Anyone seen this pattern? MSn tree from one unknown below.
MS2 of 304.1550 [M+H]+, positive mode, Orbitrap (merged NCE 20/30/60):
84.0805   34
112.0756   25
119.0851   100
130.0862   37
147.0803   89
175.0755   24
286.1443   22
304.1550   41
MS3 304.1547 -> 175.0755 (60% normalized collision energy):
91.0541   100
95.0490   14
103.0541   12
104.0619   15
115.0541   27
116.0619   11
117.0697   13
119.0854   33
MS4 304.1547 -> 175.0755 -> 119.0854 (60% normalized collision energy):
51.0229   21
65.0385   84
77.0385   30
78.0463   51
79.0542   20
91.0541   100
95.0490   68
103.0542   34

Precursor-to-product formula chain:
C17H22NO4+ -(C6H11NO2)-> C11H11O2+ -(C2O2)-> C9H11+
{"formula": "C17H21NO4", "smiles": "Cc1cc2c(cc1C)OC(C(=O)N1CCCC(C(=O)O)C1)C2"}
